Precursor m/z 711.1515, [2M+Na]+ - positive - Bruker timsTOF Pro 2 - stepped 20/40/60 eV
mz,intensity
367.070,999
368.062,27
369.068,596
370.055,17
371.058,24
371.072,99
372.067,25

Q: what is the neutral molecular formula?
C14H18Cl2N4O2
Compute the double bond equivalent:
7
